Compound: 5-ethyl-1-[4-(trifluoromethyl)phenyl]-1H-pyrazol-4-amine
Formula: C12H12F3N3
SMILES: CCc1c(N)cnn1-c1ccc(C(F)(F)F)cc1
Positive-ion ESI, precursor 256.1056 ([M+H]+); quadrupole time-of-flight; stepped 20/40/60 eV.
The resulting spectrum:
moderate (5-30%) | 200.069, 172.037, 212.069, 95.061 [C5H7N2+], 96.069 [C5H8N2+], 169.077 [C11H9N2+], 95.030, 143.073
major (>30%) | 256.107 [C12H13F3N3+], 145.027 [C7H4F3+], 239.080 [C12H10F3N2+]
